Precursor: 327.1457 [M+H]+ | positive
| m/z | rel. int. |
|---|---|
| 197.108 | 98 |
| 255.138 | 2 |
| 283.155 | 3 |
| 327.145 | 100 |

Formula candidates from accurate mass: C17H18N4O3 (+1.6 ppm), C13H22F3N2O2P (+4.1 ppm), C7H19ClF4N8 (+8.2 ppm), C14H22N4O3S (-8.7 ppm), C15H17F3N4O (+9.1 ppm); 46 CHNOPSFCl formulas within 10 ppm. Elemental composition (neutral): C17H18N4O3. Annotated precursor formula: C17H19N4O3+. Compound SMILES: COCc1nn(Cc2nn(-c3ccccc3)c3c2CCC3)c(=O)o1. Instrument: Bruker timsTOF Pro 2. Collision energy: 20 eV. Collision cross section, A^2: 179.3.
